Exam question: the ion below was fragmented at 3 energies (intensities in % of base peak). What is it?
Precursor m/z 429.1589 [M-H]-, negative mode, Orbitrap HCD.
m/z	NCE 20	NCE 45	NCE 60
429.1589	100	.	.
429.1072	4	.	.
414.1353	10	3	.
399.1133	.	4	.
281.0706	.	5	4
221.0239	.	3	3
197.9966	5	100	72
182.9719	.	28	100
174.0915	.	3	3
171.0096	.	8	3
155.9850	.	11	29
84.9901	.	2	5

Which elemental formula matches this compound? C23H27ClN2O4
Proposed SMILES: COc1cc(OC)c(NC(=O)C2CCCN(C(=O)c3cc(C)cc(C)c3)C2)cc1Cl
